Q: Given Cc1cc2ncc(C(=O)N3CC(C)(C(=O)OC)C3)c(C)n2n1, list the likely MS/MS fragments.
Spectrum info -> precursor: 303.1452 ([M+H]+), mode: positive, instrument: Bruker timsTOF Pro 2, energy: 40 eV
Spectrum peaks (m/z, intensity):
small peaks (≤ 5 %) | 69.0345 [C4H5O+]; 70.0660 [C4H8N+]; 78.0345 [C5H4N+]; 108.0560; 110.0715; 176.0818 [C9H10N3O+]
mid-size peaks (5–30 %) | 105.0455; 119.0608; 130.0867 [C6H12NO2+]
big peaks (> 30 %) | 146.0717 [C8H8N3+]; 174.0666 [C9H8N3O+]
